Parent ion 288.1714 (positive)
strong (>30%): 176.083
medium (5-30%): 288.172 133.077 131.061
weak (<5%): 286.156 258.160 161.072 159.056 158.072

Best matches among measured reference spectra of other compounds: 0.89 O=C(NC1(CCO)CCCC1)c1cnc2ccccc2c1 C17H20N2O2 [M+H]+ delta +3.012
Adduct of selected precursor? [M+H]+
Best-fit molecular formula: C16H21N3O2
Formula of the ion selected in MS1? C16H22N3O2+
Lost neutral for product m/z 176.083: C7H12O
Top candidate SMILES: O=C(NC1CCC(CO)CC1)c1ccn2cc(C)nc2c1
Instrument: Bruker timsTOF Pro 2
Collision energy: 40 eV
Collision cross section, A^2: 176.7
